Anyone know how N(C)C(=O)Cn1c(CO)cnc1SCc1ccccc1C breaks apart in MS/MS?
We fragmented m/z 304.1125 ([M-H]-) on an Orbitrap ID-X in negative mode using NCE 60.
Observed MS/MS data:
Dominant [30-100%] at m/z 57.975 138.996 [C5H3N2OS-] 111.001 [C4H3N2S-].
Intermediate [5-30%] at m/z 170.038 [C6H8N3OS-] 166.991 [C6H3N2O2S-] 98.006 198.032 141.011 [C5H5N2OS-] 126.996 [C4H3N2OS-] 112.009 [C4H4N2S-] 81.045 [C4H5N2-] 136.050 [C6H6N3O-] 182.038 113.017 [C4H5N2S-] 121.027 67.029 [C3H3N2-] 125.017 [C5H5N2S-].
Minor [0-5%] at m/z 96.998 164.045 55.029.
